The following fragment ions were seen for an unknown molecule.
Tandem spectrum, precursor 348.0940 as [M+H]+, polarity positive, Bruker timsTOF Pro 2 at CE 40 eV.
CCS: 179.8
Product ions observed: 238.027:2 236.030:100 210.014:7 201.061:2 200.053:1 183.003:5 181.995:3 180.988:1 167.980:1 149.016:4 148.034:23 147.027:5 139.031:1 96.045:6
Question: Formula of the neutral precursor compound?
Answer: C17H18ClN3OS
Question: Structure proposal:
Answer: Cc1cnc(CNC(C)c2nc(-c3ccc(Cl)cc3)c(C)s2)o1
